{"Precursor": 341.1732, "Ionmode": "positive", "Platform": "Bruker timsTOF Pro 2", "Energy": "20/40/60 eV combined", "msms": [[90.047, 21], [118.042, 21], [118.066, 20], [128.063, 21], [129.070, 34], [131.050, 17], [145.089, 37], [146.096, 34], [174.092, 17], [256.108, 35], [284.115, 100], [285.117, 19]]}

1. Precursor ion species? [M+H]+
2. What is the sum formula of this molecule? C17H20N6O2
3. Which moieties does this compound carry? amide, benzene ring
4. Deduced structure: n1(CC(=O)N(Cc2ccc(C(=O)NC3CC3)cc2)C2CC2)cnnn1
5. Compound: N-cyclopropyl-4-{[N-cyclopropyl-2-(1H-1,2,3,4-tetrazol-1-yl)acetamido]methyl}benzamide
